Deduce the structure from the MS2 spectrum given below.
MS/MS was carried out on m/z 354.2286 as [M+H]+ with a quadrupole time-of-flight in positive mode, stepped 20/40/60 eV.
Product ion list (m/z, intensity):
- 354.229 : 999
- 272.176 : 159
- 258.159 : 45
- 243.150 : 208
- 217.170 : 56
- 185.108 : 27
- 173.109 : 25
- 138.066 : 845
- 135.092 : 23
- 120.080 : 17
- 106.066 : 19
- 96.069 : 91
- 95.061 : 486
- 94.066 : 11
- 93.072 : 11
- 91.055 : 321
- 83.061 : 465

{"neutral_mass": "353.2216", "precursor_ion": "C20H28N5O+", "fragments": "243.150 C15H19N2O+; 138.066 C6H8N3O+; 95.061 C5H7N2+; 91.055 C7H7+; 83.061 C4H7N2+", "diagnostic_ions": "91.055 = benzyl/tropylium", "formula": "C20H27N5O", "rdbe": "10", "groups": "tertiary amine, urea, benzene ring, pyrrolidine, imidazole", "smiles": "Cn1cncc1CNC(=O)N1CCC2(CCN(Cc3ccccc3)C2)C1"}
